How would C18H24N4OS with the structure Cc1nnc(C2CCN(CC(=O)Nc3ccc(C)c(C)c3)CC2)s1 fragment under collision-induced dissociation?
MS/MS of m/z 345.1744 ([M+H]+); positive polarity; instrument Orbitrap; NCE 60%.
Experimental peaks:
96.081	999	C6H10N+
153.048	290	C7H9N2S+
196.090	115	C9H14N3S+
